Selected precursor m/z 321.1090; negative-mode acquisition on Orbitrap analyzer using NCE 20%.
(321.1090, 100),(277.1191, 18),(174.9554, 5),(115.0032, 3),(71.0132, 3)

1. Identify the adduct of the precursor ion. [M-H]-
2. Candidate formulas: C15H18N2O6 (-0.7 ppm), C18H23ClOS (+1.4 ppm), C24H15F (+1.5 ppm), C16H16F6 (+2.0 ppm); 29 CHNOPSFCl formulas within 5 ppm
3. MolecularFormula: C15H18N2O6
4. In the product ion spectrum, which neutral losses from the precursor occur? CO2 (carbon dioxide) to 277.1191
5. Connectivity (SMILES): COC(=O)N1CCCc2cc(NC(=O)COCC(=O)O)ccc21
